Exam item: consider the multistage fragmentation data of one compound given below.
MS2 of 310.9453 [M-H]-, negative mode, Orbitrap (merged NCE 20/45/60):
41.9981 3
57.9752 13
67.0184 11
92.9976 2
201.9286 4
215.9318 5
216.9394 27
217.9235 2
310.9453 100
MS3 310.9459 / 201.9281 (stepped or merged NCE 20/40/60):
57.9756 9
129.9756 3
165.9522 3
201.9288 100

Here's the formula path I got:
C12H5Cl2N2O2S-, minus C5H3NO2 gives C7H2Cl2NS-
So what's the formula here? C12H6Cl2N2O2S
Identify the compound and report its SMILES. O=C(Nc1nc2c(Cl)ccc(Cl)c2s1)c1ccco1
